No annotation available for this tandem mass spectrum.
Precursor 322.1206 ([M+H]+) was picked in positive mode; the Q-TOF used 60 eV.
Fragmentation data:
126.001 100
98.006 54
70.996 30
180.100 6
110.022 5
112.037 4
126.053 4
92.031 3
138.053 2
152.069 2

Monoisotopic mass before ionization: 321.1123. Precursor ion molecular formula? C13H19F3N3OS+. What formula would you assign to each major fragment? 180.100 C8H13F3N+, 126.053 C4H7F3N+, 126.001 C5H4NOS+, 112.037 C3H5F3N+, 110.022 C3H3F3N+, 98.006 C4H4NS+. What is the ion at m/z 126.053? C4H7F3N+. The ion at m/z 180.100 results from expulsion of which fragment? C5H6N2OS. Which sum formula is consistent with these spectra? C13H18F3N3OS. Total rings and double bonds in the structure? 5. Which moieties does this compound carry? amide; tertiary amine; piperidine; thiazole; trifluoromethyl. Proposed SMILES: N(CC1CCN(CC(F)(F)F)CC1)C(=O)c1scnc1C.
